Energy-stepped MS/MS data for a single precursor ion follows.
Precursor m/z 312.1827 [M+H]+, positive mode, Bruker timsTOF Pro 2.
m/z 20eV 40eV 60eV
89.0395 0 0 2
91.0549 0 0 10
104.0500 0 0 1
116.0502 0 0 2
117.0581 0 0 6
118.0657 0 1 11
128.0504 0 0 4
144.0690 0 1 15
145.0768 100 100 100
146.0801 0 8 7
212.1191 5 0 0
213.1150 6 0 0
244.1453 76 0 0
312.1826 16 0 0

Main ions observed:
244.1453 C14H18N3O+; 145.0768 C9H9N2+; 144.0690 C9H8N2+
State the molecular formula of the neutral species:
C17H21N5O
Annotation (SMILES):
COC1CC(c2ncc[nH]2)N(Cc2ccc3c(c2)ncn3C)C1
